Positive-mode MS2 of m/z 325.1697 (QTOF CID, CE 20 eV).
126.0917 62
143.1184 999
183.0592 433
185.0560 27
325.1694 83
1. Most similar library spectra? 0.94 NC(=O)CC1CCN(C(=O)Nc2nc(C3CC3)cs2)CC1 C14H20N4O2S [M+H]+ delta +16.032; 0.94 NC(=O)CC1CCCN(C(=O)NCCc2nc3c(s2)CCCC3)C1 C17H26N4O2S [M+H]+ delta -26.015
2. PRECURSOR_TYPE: [M+H]+
3. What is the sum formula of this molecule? C15H24N4O2S
4. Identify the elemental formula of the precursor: C15H25N4O2S+
5. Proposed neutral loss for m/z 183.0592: C7H14N2O
6. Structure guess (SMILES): CCc1cnc(CCNC(=O)N2CCCC(CC(N)=O)C2)s1
